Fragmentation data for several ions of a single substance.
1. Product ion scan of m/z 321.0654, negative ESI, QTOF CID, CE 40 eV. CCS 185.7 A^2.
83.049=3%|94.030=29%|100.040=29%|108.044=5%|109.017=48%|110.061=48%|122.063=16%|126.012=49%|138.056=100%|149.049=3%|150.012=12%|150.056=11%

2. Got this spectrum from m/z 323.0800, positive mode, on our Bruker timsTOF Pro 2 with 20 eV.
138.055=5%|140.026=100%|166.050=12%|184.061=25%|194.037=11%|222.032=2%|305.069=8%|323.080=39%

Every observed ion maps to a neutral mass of 322.0727 from 321.0654 as [M-H]-, 322.0727 from 323.0800 as [M+H]+.
- What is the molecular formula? C15H15ClN2O4
- Main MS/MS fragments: from the [M-H]- precursor, 138.056 C7H8NO2-, 126.012 C6H5ClN-, 110.061 C6H8NO-, 100.040 C4H6NO2-, 94.030 C5H4NO-
- Molecular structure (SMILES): O=C(NC1(C(=O)O)CC1)C1CC(=O)N(c2ccc(Cl)cc2)C1
